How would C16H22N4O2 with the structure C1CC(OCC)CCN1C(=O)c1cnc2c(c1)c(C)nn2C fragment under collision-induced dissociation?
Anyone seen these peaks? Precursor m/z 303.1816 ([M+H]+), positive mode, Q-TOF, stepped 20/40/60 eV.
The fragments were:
mz,intensity,formula
92.0502,2,C6H6N+
105.0450,3,
119.0606,5,
146.0716,21,C8H8N3+
174.0666,100,C9H8N3O+
303.1818,8,C16H23N4O2+
CCS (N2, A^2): 177.3
